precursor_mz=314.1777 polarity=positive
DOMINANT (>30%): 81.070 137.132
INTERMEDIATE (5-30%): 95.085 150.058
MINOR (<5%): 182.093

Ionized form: [M+H]+. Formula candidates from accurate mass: C11H28ClN5OS (+0.4 ppm), C10H28N5O2PS (+0.9 ppm), C16H27NO3S (-2.4 ppm), C9H27N7OS2 (-4.6 ppm); 10 CHNOPSFCl formulas within 5 ppm. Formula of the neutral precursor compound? C16H27NO3S. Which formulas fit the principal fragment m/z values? 150.058 C5H12NO2S+, 137.132 C10H17+, 95.085 C7H11+, 81.070 C6H9+. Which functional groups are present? amide; sulfone. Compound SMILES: O=C(NC1CCS(=O)(=O)CC1)C1CCC2CCCCC2C1. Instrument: Orbitrap ID-X. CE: 30% (normalized).
